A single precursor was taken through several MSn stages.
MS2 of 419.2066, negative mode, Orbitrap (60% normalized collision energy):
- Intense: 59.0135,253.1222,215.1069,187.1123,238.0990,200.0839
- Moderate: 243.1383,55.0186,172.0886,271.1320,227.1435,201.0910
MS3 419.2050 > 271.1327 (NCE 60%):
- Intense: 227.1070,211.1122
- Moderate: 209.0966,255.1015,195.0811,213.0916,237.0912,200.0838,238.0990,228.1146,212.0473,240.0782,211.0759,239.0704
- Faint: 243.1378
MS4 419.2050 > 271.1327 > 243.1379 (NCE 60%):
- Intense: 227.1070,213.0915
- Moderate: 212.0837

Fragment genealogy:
C23H31O7- -(C6H12O4)-> C17H19O3- -(CO)-> C16H19O2-
Ion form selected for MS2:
[M-H]-
Candidate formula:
C23H32O7
Resolved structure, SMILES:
COC(=O)C1(C)CCC(O)C2(C)c3c(O)cc(C(C)C)cc3C(O)C(OC(C)=O)C12
Identity:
Methyl 6-(acetyloxy)-1,7,11-trihydroxyabieta-8(14),9(11),12-trien-18-oate
